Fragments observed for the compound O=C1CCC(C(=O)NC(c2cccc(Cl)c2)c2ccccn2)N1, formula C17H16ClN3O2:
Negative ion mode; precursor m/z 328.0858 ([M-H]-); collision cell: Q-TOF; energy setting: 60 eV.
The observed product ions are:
mz;Relative [%];Annotation
103.0313;100.0;
82.0300;66.9;C4H4NO-
93.0445;45.8;C5H5N2-
141.0442;42.4;
150.9957;42.3;C8H4ClO-
102.0348;32.0;C7H4N-
181.0791;29.7;
117.0478;18.5;
94.0292;18.0;C5H4NO-
231.0310;14.3;C12H8ClN2O-
110.0281;11.3;
133.0412;10.8;C7H5N2O-
202.0496;10.7;
135.9916;9.6;
227.0445;9.2;
213.0248;8.9;
CCS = 181.3
